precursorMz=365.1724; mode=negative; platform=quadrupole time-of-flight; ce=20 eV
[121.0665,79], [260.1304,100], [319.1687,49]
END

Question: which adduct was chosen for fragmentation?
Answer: [M+HCOO]-
Question: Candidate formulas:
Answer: C17H24N2O4 (+1.8 ppm), C15H29FN2S2 (-4.4 ppm), C17H24F4O (-6.7 ppm); 26 CHNOPSFCl formulas within 10 ppm
Question: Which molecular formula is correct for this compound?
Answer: C17H24N2O4
Question: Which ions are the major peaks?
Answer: 319.1687 C17H23N2O4-, 260.1304 C15H18NO3-, 121.0665 C8H9O-
Question: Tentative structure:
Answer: CCc1ccc(OCC(=O)N2CCCC(O)(CC(N)=O)C2)cc1
